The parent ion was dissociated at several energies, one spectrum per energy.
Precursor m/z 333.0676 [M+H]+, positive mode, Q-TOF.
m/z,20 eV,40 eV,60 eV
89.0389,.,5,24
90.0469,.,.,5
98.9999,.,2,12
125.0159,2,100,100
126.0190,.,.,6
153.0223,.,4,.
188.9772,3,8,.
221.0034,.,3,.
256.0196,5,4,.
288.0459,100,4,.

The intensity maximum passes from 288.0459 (C12H15ClNO3S+) at low energy to 125.0159 (C7H6Cl+) at high energy.
fragments	288.0459 C12H15ClNO3S+; 125.0159 C7H6Cl+; 89.0389 C7H5+
formula	C13H17ClN2O4S
smiles	COC1CC(C(N)=O)N(S(=O)(=O)c2cc(Cl)ccc2C)C1
name	(2S,4S)-1-(5-chloro-2-methylbenzenesulfonyl)-4-methoxypyrrolidine-2-carboxamide
